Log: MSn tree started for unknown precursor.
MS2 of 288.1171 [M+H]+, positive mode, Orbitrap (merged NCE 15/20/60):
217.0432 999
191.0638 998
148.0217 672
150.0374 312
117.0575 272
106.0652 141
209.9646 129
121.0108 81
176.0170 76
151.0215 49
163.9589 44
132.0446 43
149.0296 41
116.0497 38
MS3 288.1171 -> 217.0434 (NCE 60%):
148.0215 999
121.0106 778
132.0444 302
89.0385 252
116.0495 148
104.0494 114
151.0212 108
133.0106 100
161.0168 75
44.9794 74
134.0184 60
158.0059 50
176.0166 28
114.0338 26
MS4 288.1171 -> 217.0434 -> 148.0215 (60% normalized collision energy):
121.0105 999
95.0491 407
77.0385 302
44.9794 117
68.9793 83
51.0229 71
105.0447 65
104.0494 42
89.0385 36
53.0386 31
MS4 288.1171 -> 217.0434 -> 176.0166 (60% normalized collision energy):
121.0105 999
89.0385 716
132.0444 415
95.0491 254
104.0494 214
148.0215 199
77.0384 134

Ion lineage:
C15H18N3OS+ -(C4H9N)-> C11H9N2OS+ -(C2H3N)-> C9H6NOS+
Question: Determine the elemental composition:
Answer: C15H17N3OS
Question: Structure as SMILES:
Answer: Cc1nc(-c2ccccc2NC(=O)NC2CCC2)cs1
